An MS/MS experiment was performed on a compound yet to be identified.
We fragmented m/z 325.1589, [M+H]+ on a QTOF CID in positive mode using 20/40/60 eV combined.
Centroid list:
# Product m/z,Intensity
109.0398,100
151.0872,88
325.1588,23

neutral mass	324.1510
precursor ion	C14H19F2N6O+
fragments	151.0872 C8H11N2O+; 109.0398 C5H5N2O+
formula	C14H18F2N6O
rdbe	8
groups	amide; pyrazole
smiles	Cc1cc(C(=O)N2CCn3c(nnc3C(F)F)C2)nn1C(C)C
